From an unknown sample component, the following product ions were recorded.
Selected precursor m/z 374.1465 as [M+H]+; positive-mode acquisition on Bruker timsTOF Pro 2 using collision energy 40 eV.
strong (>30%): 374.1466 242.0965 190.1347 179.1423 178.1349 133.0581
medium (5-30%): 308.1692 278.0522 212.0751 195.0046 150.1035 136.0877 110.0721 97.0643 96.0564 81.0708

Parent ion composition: C15H22F2N5O2S+. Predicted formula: C15H21F2N5O2S. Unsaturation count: 7. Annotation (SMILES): O=S(=O)(Nc1cc(C2CCCCCC2)[nH]n1)c1cnn(CC(F)F)c1.
